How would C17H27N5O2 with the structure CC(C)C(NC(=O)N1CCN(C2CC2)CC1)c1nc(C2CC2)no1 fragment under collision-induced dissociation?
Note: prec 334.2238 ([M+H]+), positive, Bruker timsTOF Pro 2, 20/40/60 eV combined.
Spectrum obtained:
153.103 142
127.124 999
98.097 116
84.081 40
84.068 31
82.065 23
72.081 39
